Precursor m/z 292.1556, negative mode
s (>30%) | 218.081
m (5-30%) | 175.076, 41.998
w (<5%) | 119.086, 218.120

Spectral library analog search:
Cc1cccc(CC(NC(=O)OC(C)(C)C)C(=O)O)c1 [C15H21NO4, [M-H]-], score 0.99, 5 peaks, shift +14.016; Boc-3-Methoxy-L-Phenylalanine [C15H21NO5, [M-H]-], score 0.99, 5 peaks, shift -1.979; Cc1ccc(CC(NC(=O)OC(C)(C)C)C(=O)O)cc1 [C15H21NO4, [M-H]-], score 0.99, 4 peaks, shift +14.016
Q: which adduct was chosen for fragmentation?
[M-H]-
Formulas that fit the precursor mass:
C16H23NO4 (+0.6 ppm), C14H25F2NOS (+1.3 ppm), C17H19N5 (-4.0 ppm), C10H24N5O3P (+4.1 ppm); 8 CHNOPSFCl formulas within 5 ppm
State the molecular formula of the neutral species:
C16H23NO4
Assigned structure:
Cc1cc(C)cc(CC(NC(=O)OC(C)(C)C)C(=O)O)c1
Which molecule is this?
Boc-Phe(3,5-Me)-OH
Instrument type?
Orbitrap ID-X
Collision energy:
NCE 20%
